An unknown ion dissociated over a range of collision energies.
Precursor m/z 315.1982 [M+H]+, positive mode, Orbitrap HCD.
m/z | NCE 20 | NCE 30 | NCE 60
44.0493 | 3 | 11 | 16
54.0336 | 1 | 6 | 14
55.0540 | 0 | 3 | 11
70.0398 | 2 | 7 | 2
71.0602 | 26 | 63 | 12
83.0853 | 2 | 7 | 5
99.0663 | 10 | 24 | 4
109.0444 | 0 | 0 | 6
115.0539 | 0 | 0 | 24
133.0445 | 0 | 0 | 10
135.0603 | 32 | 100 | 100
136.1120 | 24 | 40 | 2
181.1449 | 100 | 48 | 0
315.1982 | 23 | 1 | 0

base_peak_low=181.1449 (C9H17N4+); base_peak_high=135.0603 (C9H8F+)
{"fragments": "181.1449 C9H17N4+; 135.0603 C9H8F+; 133.0445 C9H6F+; 115.0539 C9H7+; 99.0663 C3H7N4+; 55.0540 C4H7+; 54.0336 C3H4N+; 44.0493 C2H6N+", "formula": "C18H23FN4", "smiles": "Fc1cccc2c1CCC2n1cc(CNC2CCCCC2)nn1"}
